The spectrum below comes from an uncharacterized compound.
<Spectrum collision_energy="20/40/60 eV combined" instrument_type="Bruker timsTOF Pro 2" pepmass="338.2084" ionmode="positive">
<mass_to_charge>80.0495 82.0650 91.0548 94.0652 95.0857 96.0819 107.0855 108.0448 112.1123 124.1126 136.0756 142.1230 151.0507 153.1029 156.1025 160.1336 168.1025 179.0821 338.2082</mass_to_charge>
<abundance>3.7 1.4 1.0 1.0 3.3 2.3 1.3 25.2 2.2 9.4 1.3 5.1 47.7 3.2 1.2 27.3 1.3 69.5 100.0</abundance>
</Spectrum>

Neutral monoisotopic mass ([M+H]+): 338.2084 - 1.0073 = 337.2011 Da
10 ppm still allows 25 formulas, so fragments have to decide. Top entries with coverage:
C10H27N9O2S +0.8 ppm, 29%
C17H27N3O4 +2.9 ppm, 99%
C11H28N7O3P +5.9 ppm, 29%
C22H27NO2 -9.1 ppm, 41%
C14H29ClFN5O -9.9 ppm, 67%
Fragment-based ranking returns C17H27N3O4; error = +2.9 ppm, RDBE = 6.
Fragment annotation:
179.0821 C9H11N2O2+, loss of C8H17NO2
160.1336 C8H18NO2+, loss of C9H10N2O2
153.1029 C8H13N2O+, loss of C9H15NO3
151.0507 C7H7N2O2+, loss of C10H21NO2
142.1230 C8H16NO+, loss of C9H12N2O3
124.1126 C8H14N+, loss of C9H14N2O4
108.0448 C6H6NO+, loss of C11H22N2O3
95.0857 C7H11+, loss of C10H17N3O4
80.0495 C5H6N+, loss of C12H22N2O4
Here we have (3R,4S)-N-(5-ethoxy-6-methylpyridin-2-yl)-3,4-bis(hydroxymethyl)-3,4-dimethylpyrrolidine-1-carboxamide, C17H27N3O4, whose SMILES is CCOc1ccc(NC(=O)N2CC(C)(CO)C(C)(CO)C2)nc1C.
